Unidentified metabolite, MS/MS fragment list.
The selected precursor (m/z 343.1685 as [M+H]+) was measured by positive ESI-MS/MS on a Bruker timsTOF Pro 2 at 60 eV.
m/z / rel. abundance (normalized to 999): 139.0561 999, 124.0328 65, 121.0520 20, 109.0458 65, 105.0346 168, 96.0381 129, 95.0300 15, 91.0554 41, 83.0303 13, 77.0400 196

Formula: C17H19FN6O
Smiles: COc1ccc(CN2CCN(c3ccc4nncn4n3)CC2)cc1F
Name: 1-[(3-fluoro-4-methoxyphenyl)methyl]-4-{[1,2,4]triazolo[4,3-b]pyridazin-6-yl}piperazine
